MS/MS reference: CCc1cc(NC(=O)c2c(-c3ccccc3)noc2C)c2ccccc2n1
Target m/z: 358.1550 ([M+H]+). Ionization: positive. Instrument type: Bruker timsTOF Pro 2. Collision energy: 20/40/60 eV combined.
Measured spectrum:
strong (>30%): 144.045 199.087 358.156
medium (5-30%): 77.039 116.050 158.084 159.068 173.108 174.094 184.064
weak (<5%): 160.075 186.057 274.134
